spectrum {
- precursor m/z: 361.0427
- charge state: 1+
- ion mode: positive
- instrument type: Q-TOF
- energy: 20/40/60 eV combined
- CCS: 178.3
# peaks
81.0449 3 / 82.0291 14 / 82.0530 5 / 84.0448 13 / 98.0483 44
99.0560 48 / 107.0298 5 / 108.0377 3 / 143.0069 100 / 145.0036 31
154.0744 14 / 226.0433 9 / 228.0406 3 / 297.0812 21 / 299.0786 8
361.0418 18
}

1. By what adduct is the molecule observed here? [M+H]+
2. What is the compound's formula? C14H14ClFN2O4S
3. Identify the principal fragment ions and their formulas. 108.0377 C7H5F+, 107.0298 C7H4F+, 99.0560 C4H7N2O+, 98.0483 C4H6N2O+, 84.0448 C4H6NO+, 82.0530 C4H6N2+, 82.0291 C4H4NO+, 81.0449 C4H5N2+
4. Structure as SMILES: C(=O)(Nc1cc(C)no1)C(C)S(=O)(=O)Cc1c(F)cccc1Cl
5. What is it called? 2-[(2-chloro-6-fluorophenyl)methanesulfonyl]-N-(3-methyl-1,2-oxazol-5-yl)propanamide
